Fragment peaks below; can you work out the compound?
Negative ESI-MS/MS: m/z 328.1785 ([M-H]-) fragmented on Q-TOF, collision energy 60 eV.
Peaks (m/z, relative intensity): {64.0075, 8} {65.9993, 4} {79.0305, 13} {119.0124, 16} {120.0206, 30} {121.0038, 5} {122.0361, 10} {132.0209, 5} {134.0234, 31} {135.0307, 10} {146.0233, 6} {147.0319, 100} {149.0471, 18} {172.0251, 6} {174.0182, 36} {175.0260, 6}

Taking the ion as [M-H]-, the neutral mass is 328.1785 + 1.0073 = 329.1858 Da.
formula_candidates=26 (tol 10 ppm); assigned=C17H23N5O2; error=+1.8 ppm; rdbe=9
Assign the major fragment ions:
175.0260 C7H3N4O2-, loss of C10H19N
174.0182 C7H2N4O2-, loss of C10H20N
172.0251 C7H2N5O-, loss of C10H20O
149.0471 C6H5N4O-, loss of C11H17NO
147.0319 C6H3N4O-, loss of C11H19NO
135.0307 C5H3N4O-, loss of C12H19NO
120.0206 C5H2N3O-, loss of C12H20N2O
Matched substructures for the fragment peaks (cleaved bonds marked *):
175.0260 *C(=O)Cn1[nH]cc2c(=O)ncnc1-2
149.0471 *Cn1[nH]cc2c(=O)ncnc1-2
147.0319 *Cn1[nH]cc2c(=O)ncnc1-2
135.0307 *n1[nH]cc2c(=O)ncnc1-2
The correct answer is 2-{4-oxo-1H,2H,4H-pyrazolo[3,4-d]pyrimidin-1-yl}-N-{1,7,7-trimethylbicyclo[2.2.1]heptan-2-yl}acetamide, C17H23N5O2, SMILES CC1(C)C2CCC1(C)C(NC(=O)Cn1[nH]cc3c(=O)ncnc1-3)C2.
